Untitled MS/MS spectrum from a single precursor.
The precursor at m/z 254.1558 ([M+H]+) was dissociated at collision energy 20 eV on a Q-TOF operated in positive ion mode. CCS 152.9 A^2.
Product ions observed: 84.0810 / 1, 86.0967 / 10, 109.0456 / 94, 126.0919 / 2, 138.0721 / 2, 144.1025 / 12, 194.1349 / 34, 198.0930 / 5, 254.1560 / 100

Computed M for [M+H]+: 254.1558 - 1.0073 = 253.1485
With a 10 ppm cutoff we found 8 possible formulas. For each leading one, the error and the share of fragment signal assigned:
C11H21F2NO3 -1.7 ppm, 14%
C14H20FNO2 +2.8 ppm, 100%
C7H17F2N7O +8.9 ppm, 31%
C9H23N3O3S +9.9 ppm, 37%
m/z 109.0456: C7H6F+ (C14H20FNO2); unassigned (C9H23N3O3S).
Result: C14H20FNO2 explains the most MS/MS signal at +2.8 ppm, RDBE 5.
Formulas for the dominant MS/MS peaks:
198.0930 C10H13FNO2+, loss of butene (C4H8)
194.1349 C12H17FN+, loss of acetic acid (C2H4O2)
144.1025 C7H14NO2+, loss of C7H7F
109.0456 C7H6F+, loss of C7H15NO2; fluorobenzyl
86.0967 C5H12N+, loss of C9H9FO2
Parts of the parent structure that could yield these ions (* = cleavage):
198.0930 *N(CCC(=O)O)Cc1ccccc1F
194.1349 *CN(Cc1ccccc1F)CC(C)C
144.1025 *N(CCC(=O)O)CC(C)C
109.0456 *Cc1ccccc1F
Candidate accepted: CC(C)CN(CCC(=O)O)Cc1ccccc1F, C14H20FNO2.
